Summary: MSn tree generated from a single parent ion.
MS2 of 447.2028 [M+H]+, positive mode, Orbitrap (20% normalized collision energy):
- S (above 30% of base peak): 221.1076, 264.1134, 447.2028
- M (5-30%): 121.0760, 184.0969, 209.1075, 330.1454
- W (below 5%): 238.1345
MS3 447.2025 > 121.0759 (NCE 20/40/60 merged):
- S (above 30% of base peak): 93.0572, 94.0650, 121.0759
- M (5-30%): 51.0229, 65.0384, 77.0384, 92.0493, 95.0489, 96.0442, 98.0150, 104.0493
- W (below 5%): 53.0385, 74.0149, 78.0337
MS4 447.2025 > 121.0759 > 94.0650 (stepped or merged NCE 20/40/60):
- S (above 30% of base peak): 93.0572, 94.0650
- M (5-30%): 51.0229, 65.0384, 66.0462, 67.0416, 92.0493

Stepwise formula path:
C25H27N4O4+ -(C18H18N2O4)-> C7H9N2+ -(CHN)-> C6H8N+
- Molecular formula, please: C25H26N4O4
- Give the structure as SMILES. COc1c(OC)cc(NC(=O)NCC(c2cccnc2)c2c[nH]c3ccccc23)cc1OC
- Record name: 1-[2-(1H-INDOL-3-YL)-2-(PYRIDIN-3-YL)ETHYL]-3-(3,4,5-TRIMETHOXYPHENYL)UREA
